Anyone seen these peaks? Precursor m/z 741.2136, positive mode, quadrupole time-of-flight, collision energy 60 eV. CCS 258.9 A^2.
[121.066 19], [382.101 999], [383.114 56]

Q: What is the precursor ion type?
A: [2M+Na]+
Q: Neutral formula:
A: C15H19F2N3O3S
Q: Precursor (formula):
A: C30H38F4N6NaO6S2+
Q: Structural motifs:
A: nitrile, sulfonamide, pyridine
Q: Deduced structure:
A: N#CC1(CNS(=O)(=O)c2cccnc2OCC(F)F)CCCCC1
